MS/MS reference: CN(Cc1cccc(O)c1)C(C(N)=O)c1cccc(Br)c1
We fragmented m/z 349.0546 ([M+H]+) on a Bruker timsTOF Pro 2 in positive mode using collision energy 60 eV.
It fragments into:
mz         int        Annotation
77.039     0.53       C6H5+
79.055     0.15       C6H7+
107.050    1.00       C7H7O+
133.053    0.07       C8H7NO+
183.976    0.02       C7H7BrN+
CCS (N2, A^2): 176.1
